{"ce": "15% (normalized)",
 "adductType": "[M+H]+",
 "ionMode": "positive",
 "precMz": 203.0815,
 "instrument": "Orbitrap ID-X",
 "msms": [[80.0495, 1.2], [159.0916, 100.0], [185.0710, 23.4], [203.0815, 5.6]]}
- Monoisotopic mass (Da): 202.0742
- Possible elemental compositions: C11H10N2O2 (0.0 ppm), C8H14ClF3 (+3.0 ppm), C6H11ClN6 (+4.2 ppm), C6H13F3N2S (-4.6 ppm)
- Formula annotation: C11H10N2O2
- Report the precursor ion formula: C11H11N2O2+
- Which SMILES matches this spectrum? O=C(O)c1cccn1Cc1ccccn1
